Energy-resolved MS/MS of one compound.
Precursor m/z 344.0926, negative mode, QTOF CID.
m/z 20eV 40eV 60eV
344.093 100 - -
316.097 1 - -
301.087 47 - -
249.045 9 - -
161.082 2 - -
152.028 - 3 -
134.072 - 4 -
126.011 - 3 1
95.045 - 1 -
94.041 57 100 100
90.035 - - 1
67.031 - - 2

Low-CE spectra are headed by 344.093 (C16H15ClN5O2-); high-CE spectra are headed by 94.041 (C4H4N3-).
adduct	[M-H]-
fragments	301.087 C15H14ClN4O-, 94.041 C4H4N3-
formula	C16H16ClN5O2
smiles	O=C(Nc1ccncn1)NC1CCCN(c2ccccc2Cl)C1=O
